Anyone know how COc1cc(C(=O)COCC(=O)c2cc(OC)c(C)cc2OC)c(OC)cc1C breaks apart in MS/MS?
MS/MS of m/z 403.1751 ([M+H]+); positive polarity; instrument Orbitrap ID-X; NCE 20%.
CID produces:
mz <- c(165.091, 193.085, 209.081, 223.096)
intensity <- c(64, 46, 26, 100)
